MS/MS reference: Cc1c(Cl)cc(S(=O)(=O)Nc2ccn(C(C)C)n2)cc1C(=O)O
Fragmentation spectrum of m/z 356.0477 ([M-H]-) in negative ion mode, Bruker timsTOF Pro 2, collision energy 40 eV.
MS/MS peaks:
> 81.032:24%
> 124.088:100%
> 125.016:9%
> 170.072:12%
> 188.050:14%
> 188.978:70%
> 212.119:38%
> 276.080:51%
CCS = 183.1
